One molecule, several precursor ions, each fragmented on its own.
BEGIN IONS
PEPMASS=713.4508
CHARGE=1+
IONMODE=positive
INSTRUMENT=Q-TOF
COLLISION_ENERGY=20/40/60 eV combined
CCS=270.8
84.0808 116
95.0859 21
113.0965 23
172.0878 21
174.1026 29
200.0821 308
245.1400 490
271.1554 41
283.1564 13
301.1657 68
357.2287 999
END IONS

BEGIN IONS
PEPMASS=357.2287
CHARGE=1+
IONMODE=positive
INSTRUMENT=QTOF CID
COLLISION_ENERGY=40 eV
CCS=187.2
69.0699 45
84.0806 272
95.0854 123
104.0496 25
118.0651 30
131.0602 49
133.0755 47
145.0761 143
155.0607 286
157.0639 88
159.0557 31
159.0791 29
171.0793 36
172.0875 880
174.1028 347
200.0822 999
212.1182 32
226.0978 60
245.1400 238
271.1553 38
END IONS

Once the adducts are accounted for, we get 356.2218 from 713.4508 as [2M+H]+, 356.2214 from 357.2287 as [M+H]+.
Formula	C20H28N4O2
Fragments	from the [M+H]+ precursor, 200.0822 C11H10N3O+, 174.1028 C10H12N3+, 172.0875 C10H10N3+, 155.0607 C10H7N2+, 84.0806 C5H10N+
Smiles	c1c(Nc2cnn(C)c2)cccc1C(=O)N(CC)C1CCOC(C)(C)C1
